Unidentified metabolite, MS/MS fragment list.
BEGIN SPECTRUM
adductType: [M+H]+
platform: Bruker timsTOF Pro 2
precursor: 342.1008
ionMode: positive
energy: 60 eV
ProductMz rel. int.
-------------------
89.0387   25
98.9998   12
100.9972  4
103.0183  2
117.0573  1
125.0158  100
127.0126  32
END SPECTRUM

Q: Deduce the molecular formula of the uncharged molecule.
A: C18H16ClN3O2
Q: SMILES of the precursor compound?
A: c1(Cl)ccc(CN(C)C(=O)c2ccc(-c3nc(C)no3)cc2)cc1
Q: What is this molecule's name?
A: N-[(4-chlorophenyl)methyl]-N-methyl-4-(3-methyl-1,2,4-oxadiazol-5-yl)benzamide
